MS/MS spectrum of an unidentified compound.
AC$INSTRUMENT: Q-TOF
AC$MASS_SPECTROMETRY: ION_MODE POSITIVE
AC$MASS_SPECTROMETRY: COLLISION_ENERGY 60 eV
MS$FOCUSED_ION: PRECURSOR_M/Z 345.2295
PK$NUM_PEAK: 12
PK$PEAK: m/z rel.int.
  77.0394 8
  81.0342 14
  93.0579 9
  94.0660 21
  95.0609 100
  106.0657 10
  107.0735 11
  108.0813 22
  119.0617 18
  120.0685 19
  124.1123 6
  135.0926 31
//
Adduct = [M+H]+
Neutral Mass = 344.2212
Precursor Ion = C19H29N4O2+
Fragments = 135.0926 C8H11N2+, 120.0685 C7H8N2+, 119.0617 C7H7N2+, 108.0813 C7H10N+, 107.0735 C7H9N+, 95.0609 C5H7N2+, 94.0660 C6H8N+, 81.0342 C5H5O+
Formula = C19H28N4O2
Rdbe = 8
Groups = amide, tertiary amine, piperidine, furan, pyrazole
Smiles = CCN1CCCC(CN(C)C(=O)Cc2ccoc2)C1c1cnn(C)c1
Name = N-{[(2R,3S)-1-ethyl-2-(1-methyl-1H-pyrazol-4-yl)piperidin-3-yl]methyl}-2-(furan-3-yl)-N-methylacetamide
